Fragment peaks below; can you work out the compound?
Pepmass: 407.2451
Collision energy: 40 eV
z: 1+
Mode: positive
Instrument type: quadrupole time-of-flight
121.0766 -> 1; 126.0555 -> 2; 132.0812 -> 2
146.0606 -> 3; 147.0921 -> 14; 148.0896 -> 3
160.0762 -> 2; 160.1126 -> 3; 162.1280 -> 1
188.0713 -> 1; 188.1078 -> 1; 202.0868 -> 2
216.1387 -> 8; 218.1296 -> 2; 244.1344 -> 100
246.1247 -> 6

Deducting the [M+H]+ adduct from the precursor gives 407.2451 - 1.0073 = 406.2378 Da.
Mass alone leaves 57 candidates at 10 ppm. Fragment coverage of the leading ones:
C21H31FN4O3 -0.5 ppm, 100%
C22H35N2O3P -1.7 ppm, 100%
C23H35ClN2O2 -2.2 ppm, 100%
C24H30N4O2 +2.3 ppm, 100%
C19H31ClN8 +4.4 ppm, 100%
Candidates C24H30N4O2 and C19H31ClN8 explain the spectrum equally; C24H30N4O2 is correct (+2.3 ppm, RDBE 12).
Taking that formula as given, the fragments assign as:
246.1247 C13H16N3O2+, loss of C11H15N
244.1344 C15H18NO2+, loss of C9H13N3
216.1387 C14H18NO+, loss of C10H13N3O
147.0921 C9H11N2+, loss of C15H20N2O2
146.0606 C9H8NO+, loss of C15H23N3O
Bond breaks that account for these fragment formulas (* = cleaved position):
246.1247 *C(=O)CCC(=O)N1CCN(c2ccccn2)CC1
244.1344 *C(=O)CCC(=O)N1CCCC(C)c2ccccc21
216.1387 *CCC(=O)N1CCCC(C)c2ccccc21
147.0921 *CCN(CC*)c1ccccn1
Final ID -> CC1CCCN(C(=O)CCC(=O)N2CCN(c3ccccn3)CC2)c2ccccc21 | C24H30N4O2
